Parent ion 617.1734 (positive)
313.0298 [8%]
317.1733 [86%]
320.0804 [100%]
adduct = [2M+Na]+
formula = C16H12FN3O2
fragments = 320.0804 C16H12FN3NaO2+
instrument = Bruker timsTOF Pro 2
collision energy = 20 eV
ccs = 235.3
